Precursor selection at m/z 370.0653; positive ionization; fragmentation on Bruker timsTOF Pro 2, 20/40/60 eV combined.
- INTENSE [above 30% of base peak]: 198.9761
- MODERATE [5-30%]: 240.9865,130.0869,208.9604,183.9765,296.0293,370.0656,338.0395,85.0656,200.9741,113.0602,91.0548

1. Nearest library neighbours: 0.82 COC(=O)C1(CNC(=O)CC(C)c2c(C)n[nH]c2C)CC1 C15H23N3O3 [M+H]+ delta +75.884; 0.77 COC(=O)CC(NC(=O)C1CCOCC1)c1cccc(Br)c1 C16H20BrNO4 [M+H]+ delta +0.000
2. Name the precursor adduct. [M+H]+
3. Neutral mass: 369.0576
4. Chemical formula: C16H20BrNO4
5. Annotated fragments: 338.0395 C15H17BrNO3+, 296.0293 C13H15BrNO2+, 240.9865 C10H10BrO2+, 208.9604 C9H6BrO+, 198.9761 C8H8BrO+, 183.9765 C7H7BrN+, 130.0869 C6H12NO2+, 85.0656 C5H9O+
6. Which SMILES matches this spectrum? COC(=O)CC(NC(=O)C1CCOCC1)c1ccc(Br)cc1
